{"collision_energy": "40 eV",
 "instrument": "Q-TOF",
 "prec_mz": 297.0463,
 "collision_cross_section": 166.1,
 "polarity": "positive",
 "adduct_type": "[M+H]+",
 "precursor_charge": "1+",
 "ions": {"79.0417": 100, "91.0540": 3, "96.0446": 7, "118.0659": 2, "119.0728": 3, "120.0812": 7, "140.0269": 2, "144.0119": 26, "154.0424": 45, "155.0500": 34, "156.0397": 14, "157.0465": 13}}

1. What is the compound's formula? C13H13ClN2O2S
2. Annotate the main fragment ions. 154.0424 C8H9ClN+, 144.0119 C5H6NO2S+, 79.0417 C5H5N+
3. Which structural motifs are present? aniline nitrogen; sulfonamide; benzene ring; pyridine; aryl chloride
4. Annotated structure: Cc1ccc(N(C)S(=O)(=O)c2cccnc2)cc1Cl
